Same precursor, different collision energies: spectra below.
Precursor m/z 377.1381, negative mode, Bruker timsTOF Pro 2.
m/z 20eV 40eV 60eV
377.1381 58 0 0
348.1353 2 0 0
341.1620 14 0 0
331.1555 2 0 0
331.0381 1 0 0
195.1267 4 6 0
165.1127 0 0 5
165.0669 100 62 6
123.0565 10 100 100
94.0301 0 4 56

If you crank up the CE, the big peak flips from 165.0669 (C8H9N2O2-) to 123.0565 (C6H7N2O-).
adduct	[M+Cl]-
fragments	341.1620 C18H21N4O3-, 165.0669 C8H9N2O2-, 123.0565 C6H7N2O-, 94.0301 C5H4NO-
formula	C18H22N4O3
smiles	CC(=O)NCc1cc(OC2CCN(C(=O)c3[nH]ccc3C)C2)ccn1
